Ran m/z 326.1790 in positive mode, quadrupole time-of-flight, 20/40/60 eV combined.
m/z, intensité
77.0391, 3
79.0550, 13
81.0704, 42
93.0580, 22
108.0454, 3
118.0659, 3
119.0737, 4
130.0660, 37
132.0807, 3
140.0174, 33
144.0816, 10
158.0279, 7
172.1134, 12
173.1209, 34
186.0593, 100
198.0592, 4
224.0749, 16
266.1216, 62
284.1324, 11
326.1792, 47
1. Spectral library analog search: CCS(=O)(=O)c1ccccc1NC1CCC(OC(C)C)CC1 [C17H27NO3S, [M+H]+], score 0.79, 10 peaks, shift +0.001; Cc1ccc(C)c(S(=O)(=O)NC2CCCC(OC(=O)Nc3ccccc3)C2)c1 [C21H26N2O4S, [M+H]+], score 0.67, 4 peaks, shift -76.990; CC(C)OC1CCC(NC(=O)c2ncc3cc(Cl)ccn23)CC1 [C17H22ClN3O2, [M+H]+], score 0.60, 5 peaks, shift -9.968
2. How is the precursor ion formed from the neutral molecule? [M+H]+
3. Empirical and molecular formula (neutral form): C17H27NO3S
4. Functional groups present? sulfone; aniline nitrogen; benzene ring
5. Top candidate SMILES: c1cc(NC2CCC(OC(C)C)CC2)ccc1S(=O)(=O)CC
